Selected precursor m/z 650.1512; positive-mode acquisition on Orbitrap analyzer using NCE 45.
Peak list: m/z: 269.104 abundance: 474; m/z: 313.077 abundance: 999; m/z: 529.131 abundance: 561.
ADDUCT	[M+H]+
FORMULA	C31H25F2N5O7S
SMILES	COc1ncc(-c2ccc3c(Nc4cc(Oc5cc(F)cc(F)c5)cc(C(=O)O)c4)c(S(=O)(=O)NC4CC4)cnc3c2)c(OC)n1
